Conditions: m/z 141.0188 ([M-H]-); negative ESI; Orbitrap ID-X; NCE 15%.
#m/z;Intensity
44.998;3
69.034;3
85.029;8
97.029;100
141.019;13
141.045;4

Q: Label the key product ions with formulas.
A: 97.029 C5H5O2-; 44.998 CHO2-
Q: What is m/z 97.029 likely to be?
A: C5H5O2-
Q: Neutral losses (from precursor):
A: CO2 (carbon dioxide) to 97.029
Q: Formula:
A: C6H6O4
Q: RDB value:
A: 4
Q: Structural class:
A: Fatty Acyls / Fatty acids and conjugates
Q: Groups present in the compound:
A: carboxylic acid
Q: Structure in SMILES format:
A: O=C(O)C=CC=CC(=O)O
Q: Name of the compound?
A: trans,trans-Muconic acid
